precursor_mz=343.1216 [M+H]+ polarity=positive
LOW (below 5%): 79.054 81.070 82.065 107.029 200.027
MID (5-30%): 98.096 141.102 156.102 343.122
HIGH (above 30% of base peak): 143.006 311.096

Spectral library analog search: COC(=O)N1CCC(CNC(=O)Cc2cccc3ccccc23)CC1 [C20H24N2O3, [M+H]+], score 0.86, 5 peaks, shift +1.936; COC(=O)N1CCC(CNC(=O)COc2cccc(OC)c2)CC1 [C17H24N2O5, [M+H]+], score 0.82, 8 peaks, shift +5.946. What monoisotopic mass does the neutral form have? 342.1146. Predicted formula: C16H20ClFN2O3. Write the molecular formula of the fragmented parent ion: C16H21ClFN2O3+. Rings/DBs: 7. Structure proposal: COC(=O)N1CCC(CNC(=O)Cc2c(F)cccc2Cl)CC1. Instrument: Orbitrap ID-X, MSn scans merged into one pseudo-MS2. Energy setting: merged NCE 15/20/40/60.
